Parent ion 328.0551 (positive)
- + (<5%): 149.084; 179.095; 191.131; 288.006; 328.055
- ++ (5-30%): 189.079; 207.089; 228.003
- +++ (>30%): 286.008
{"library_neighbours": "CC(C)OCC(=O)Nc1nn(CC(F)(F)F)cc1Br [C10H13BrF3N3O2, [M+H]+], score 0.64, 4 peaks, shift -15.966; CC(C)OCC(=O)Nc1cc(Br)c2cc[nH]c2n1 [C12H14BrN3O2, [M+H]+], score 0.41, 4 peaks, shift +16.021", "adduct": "[M+H]+", "formula": "C14H18BrNO3", "fragments": "286.008 C11H13BrNO3+, 228.003 C9H11BrNO+, 207.089 C11H13NO3+, 189.079 C11H11NO2+, 149.084 C9H11NO+", "smiles": "CC(C)OCC(=O)N1CC(C)Oc2cc(Br)ccc21", "instrument": "Bruker timsTOF Pro 2", "collision_energy": "20 eV", "ccs": "168.8"}
